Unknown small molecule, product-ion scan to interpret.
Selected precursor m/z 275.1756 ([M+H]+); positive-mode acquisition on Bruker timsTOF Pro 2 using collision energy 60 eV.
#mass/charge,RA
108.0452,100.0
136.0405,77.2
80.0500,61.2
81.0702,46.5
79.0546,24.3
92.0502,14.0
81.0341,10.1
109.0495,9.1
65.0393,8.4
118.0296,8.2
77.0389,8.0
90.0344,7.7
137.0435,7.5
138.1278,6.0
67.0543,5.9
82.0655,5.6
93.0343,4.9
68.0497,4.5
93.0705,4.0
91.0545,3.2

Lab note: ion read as [M+H]+, so M = 275.1756 - 1.0073 = 274.1683 Da.
A 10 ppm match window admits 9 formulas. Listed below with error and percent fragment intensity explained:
C16H22N2O2 +0.7 ppm, 96%
C9H22N8S -1.8 ppm, 66%
C11H23ClN6 +3.8 ppm, 86%
C9H19FN8O +6.3 ppm, 74%
C16H22N2O2 (+0.7 ppm, RDBE 7) gives the best fit to the product ions.
Candidate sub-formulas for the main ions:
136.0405 C7H6NO2+, loss of C9H17N
108.0452 C6H6NO+, loss of C10H17NO
92.0502 C6H6N+, loss of C10H17NO2
81.0702 C6H9+, loss of C10H14N2O2
80.0500 C5H6N+, loss of C11H17NO2
79.0546 C6H7+, loss of C10H16N2O2
65.0393 C5H5+, loss of C11H18N2O2
Substructure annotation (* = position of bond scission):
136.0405 *C(=O)c1c[nH]c(=O)cc1C
108.0452 *c1c[nH]c(=O)cc1C
81.0702 *C1CCCCC1*
79.0546 *C1CCCCC1*
So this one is 4-methyl-5-(2-methyl-octahydro-1H-indole-1-carbonyl)-1,2-dihydropyridin-2-one, C16H22N2O2, with SMILES Cc1cc(=O)[nH]cc1C(=O)N1C(C)CC2CCCCC21.
